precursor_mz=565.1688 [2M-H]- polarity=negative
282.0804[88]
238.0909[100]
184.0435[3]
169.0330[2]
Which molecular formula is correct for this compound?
C13H17NO4S
For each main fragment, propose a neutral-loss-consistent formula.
282.0804 C13H16NO4S-, 238.0909 C12H16NO2S-
Structural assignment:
Cc1ccc(S(=O)(=O)N2CCC(C(=O)O)C2)cc1C
Instrument:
Bruker timsTOF Pro 2
CE:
40 eV
CCS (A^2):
218.2
